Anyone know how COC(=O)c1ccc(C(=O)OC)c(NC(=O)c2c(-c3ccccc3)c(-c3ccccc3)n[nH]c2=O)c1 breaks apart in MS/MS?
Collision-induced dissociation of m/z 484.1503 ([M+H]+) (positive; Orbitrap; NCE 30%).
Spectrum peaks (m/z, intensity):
|Product m/z|Int.|annotation|
|:---|:---|:---|
|275.0812|100|C17H11N2O2+|
|293.0919|54||
|452.1241|29|C26H18N3O5+|
|391.1075|2||
|378.1122|2||
